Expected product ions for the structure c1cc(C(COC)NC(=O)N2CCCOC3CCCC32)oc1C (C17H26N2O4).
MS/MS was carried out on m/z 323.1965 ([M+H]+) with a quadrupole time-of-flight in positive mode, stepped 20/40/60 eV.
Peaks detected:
84.0449; 15 (C4H6NO+) / 85.0654; 13 (C5H9O+) / 97.0653; 11 (C6H9O+) / 109.0652; 29 (C7H9O+) / 139.0761; 100 (C8H11O2+) / 168.1020; 95 (C9H14NO2+)
185.1293; 16 (C9H17N2O2+) / 241.1549; 25 (C12H21N2O3+)
Collision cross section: 175.1
